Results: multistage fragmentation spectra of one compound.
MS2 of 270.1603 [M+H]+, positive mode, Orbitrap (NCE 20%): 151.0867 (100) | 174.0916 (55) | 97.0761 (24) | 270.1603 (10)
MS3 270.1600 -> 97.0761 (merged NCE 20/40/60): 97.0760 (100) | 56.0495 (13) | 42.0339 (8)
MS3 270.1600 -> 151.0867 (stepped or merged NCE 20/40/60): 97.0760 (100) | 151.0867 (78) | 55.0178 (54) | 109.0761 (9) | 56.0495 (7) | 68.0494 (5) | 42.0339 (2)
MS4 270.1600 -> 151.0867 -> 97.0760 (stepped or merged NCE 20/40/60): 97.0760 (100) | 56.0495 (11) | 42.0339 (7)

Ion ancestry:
C16H20N3O+ -(C11H11NO)-> C5H9N2+
C16H20N3O+ -(C8H9N)-> C8H11N2O+ -(C3H2O)-> C5H9N2+
formula	C16H19N3O
smiles	Cc1cc(C)n(CCC(=O)N2CCc3ccccc32)n1
